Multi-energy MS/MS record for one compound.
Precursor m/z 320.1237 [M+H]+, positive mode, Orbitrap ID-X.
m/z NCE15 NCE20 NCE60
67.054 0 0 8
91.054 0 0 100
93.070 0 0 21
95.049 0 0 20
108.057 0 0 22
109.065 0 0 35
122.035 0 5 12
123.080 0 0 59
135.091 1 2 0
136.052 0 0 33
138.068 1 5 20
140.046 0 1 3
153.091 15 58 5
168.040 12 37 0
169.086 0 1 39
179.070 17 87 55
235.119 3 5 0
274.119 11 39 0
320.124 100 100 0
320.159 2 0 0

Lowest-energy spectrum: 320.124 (C15H18N3O5+) on top. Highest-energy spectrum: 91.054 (C7H7+) on top.
- Assigned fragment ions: 274.119 C14H16N3O3+; 179.070 C10H11O3+; 168.040 C6H6N3O3+; 153.091 C9H13O2+; 138.068 C8H10O2+; 136.052 C8H8O2+; 123.080 C8H11O+; 122.035 C5H4N3O+
- Which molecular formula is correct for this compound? C15H17N3O5
- Identify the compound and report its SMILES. COc1cc(C(=O)Nc2cnn(CC(=O)O)c2)cc(OC)c1C
